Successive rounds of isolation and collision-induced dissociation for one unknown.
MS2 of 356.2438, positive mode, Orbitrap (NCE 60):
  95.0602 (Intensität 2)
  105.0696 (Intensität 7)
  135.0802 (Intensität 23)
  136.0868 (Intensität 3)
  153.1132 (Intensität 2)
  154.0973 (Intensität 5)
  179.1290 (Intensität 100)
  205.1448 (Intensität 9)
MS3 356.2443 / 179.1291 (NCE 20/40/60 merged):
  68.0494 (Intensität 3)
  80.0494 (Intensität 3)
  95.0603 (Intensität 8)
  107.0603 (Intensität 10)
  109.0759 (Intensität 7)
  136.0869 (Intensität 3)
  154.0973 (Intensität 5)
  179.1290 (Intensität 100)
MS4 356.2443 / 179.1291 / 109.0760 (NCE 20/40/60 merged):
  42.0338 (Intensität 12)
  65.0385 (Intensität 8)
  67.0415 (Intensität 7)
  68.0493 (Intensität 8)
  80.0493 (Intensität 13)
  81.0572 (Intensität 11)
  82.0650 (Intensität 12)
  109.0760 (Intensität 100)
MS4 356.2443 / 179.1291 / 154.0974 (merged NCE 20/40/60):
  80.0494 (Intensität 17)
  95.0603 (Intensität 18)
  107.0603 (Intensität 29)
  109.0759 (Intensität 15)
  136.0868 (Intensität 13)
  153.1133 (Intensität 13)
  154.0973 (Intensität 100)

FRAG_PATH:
C20H30N5O+, minus C11H15NO gives C9H15N4+, minus C3H6N2 gives C6H9N2+
- How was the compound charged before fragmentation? [M+H]+
- Composition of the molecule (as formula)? C20H29N5O
- Connectivity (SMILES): COc1ccc(CCN2CCN(c3nc(C)cc(N(C)C)n3)CC2)cc1
